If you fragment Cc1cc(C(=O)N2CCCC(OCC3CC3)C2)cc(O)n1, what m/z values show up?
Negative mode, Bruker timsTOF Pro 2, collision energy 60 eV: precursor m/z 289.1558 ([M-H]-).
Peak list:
                 M/Z    RelativeIntensity           annotation
--------------------------------------------------------------
             80.0509                   40               C5H6N-
            106.0304                    8              C6H4NO-
            107.0375                   86              C6H5NO-
            108.0453                  100              C6H6NO-
            120.0455                   15              C7H6NO-
            121.0525                   11              C7H7NO-
            133.0409                   13             C7H5N2O-
            134.0612                   40              C8H8NO-
            135.0566                   12             C7H7N2O-
            161.0367                    8            C8H5N2O2-
            161.0735                    8             C9H9N2O-
            163.0510                   25            C8H7N2O2-
            177.0671                   15            C9H9N2O2-
            189.0671                    9           C10H9N2O2-
            189.1036                   18           C11H13N2O-
            217.0989                   67          C12H13N2O2-
